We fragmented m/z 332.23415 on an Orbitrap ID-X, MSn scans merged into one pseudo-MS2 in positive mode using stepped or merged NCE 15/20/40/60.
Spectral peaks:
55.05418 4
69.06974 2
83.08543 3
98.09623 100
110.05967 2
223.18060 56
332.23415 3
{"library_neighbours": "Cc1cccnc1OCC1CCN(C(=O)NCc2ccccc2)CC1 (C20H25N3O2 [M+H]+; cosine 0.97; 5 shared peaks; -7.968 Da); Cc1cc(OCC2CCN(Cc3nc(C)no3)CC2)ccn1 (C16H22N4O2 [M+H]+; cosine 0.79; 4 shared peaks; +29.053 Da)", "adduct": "[M+H]+", "candidate_formulas": "C16H30FN3O3 (-0.7 ppm), C17H34NO3P (-2.3 ppm), C19H29N3O2 (+2.7 ppm), C18H34ClNO2 (-2.8 ppm), C9H27F2N9O2 (+3.9 ppm); 6 CHNOPSFCl formulas within 5 ppm", "formula": "C19H29N3O2", "name": "N-cyclohexyl-4-{[(3-methylpyridin-4-yl)oxy]methyl}piperidine-1-carboxamide", "smiles": "Cc1cnccc1OCC1CCN(C(=O)NC2CCCCC2)CC1"}
